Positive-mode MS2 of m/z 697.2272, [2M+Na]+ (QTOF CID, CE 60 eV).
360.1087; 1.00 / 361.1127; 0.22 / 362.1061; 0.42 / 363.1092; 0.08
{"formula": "C16H20ClN3O3"}
